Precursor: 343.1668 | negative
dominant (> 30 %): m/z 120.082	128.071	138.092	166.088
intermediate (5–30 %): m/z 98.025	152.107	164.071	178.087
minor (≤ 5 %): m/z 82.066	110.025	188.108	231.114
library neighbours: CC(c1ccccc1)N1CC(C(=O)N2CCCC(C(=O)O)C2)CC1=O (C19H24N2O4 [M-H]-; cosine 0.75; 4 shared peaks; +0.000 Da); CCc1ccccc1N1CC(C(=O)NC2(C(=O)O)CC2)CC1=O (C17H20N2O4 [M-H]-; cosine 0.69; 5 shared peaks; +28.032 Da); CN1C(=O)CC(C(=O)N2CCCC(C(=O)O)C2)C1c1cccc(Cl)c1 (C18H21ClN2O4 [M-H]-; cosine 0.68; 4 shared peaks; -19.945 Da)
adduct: [M-H]-
candidate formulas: C19H24N2O4 (+1.4 ppm), C9H22F2N8O4 (+2.5 ppm), C18H29ClO4 (-4.0 ppm), C13H29ClN2O6 (+7.7 ppm); 52 CHNOPSFCl formulas within 10 ppm
formula: C19H24N2O4
smiles: Cc1cccc(N2CC(C(=O)NC3(C(=O)O)CCCC3)CC2=O)c1C
instrument: Bruker timsTOF Pro 2
collision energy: 40 eV
ccs: 195.5
